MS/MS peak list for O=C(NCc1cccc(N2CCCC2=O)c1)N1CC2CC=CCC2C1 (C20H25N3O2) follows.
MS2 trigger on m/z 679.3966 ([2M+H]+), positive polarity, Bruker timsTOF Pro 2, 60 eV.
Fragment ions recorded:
79.0546 <7> C6H7+
93.0703 <4> C7H9+
95.0856 <3> C7H11+
107.0863 <12> C8H11+
122.0980 <6> C8H12N+
124.1132 <100> C8H14N+
150.0920 <45> C9H12NO+
165.1041 <3> C9H13N2O+
174.0923 <67> C11H12NO+
297.1965 <16> C19H25N2O+
340.2027 <25> C20H26N3O2+
